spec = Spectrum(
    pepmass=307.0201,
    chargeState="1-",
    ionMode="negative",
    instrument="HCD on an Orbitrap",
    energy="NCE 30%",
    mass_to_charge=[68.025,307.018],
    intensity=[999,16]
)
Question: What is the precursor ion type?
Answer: [M-H]-
Question: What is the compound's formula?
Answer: C12H13BrN4O
Question: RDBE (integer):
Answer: 8
Question: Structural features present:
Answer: amide; benzene ring; aryl bromide
Question: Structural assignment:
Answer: CC(Cn1cncn1)C(=O)Nc1ccc(Br)cc1
